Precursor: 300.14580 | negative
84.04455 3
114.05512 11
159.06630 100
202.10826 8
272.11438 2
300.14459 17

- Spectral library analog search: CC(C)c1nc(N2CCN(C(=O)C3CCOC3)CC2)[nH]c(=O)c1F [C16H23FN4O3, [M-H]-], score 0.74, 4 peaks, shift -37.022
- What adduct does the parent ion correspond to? [M-H]-
- What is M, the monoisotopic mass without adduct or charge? 301.1539
- What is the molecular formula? C15H19N5O2
- Notes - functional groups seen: amide, pyrimidine
- Output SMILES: C(CNc1cc(-n2cccc2)ncn1)NC(=O)C1CCCO1
- Which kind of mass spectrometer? Orbitrap ID-X
- Energy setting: NCE 30%
